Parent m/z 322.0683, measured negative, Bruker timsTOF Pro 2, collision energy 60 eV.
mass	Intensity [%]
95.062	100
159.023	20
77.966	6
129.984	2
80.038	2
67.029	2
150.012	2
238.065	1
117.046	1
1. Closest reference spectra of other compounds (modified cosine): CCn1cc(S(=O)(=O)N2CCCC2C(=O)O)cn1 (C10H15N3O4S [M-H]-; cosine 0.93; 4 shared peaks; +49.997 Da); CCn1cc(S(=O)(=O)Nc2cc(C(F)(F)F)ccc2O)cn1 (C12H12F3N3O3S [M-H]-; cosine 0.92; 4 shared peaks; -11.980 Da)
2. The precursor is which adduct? [M-H]-
3. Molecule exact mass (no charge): 323.0751
4. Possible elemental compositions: C11H15F2N3O4S (+1.4 ppm), C9H12F3N7OS (-6.3 ppm), C8H15FN7O2PS (+8.1 ppm); 76 CHNOPSFCl formulas within 10 ppm
5. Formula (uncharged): C11H15F2N3O4S
6. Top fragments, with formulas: 159.023 C5H7N2O2S-; 95.062 C5H7N2-; 77.966 NO2S-
7. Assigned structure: CCn1cc(S(=O)(=O)N2CCC(F)(F)C(C(=O)O)C2)cn1
8. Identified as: 1-[(1-ethyl-1H-pyrazol-4-yl)sulfonyl]-4,4-difluoropiperidine-3-carboxylic acid
